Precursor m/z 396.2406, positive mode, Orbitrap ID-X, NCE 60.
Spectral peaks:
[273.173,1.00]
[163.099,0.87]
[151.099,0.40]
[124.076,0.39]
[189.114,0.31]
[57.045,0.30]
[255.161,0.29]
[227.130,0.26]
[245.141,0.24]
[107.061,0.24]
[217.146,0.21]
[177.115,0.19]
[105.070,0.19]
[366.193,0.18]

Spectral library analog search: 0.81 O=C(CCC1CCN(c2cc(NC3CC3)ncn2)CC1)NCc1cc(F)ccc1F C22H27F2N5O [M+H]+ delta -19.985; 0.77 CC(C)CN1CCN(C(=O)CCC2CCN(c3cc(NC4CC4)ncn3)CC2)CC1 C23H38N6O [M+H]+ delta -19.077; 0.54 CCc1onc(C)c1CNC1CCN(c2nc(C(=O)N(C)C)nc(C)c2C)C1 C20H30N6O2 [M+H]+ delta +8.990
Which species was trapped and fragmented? [M+H]+
Candidate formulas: C14H31ClFN9O (+2.3 ppm), C16H31F2N5O4 (-2.8 ppm), C22H29N5O2 (+3.0 ppm); 19 CHNOPSFCl formulas within 5 ppm
From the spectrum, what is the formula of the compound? C22H29N5O2
m/z 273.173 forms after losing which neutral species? C7H9NO
RDBE: 11
Tentative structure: C1(Nc2cc(N3CCC(CCC(=O)Nc4cccc(OC)c4)CC3)ncn2)CC1
